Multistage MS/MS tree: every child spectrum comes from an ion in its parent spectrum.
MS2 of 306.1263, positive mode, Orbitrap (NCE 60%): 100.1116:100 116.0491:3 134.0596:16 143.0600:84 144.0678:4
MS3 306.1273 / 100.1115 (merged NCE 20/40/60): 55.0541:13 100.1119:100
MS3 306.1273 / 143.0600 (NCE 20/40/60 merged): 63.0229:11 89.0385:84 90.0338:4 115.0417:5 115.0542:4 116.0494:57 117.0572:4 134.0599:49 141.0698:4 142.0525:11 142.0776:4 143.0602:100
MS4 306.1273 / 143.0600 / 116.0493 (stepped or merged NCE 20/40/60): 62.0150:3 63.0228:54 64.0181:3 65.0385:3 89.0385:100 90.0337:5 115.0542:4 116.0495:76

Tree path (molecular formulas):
C15H20N3O2S+, minus C9H6N2O2S gives C6H14N+
C15H20N3O2S+, minus C6H13NO2S gives C9H7N2+, minus CHN gives C8H6N+
ADDUCT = [M+H]+
FORMULA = C15H19N3O2S
SMILES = CC1CCN(S(=O)(=O)Nc2cccc3cccnc23)CC1
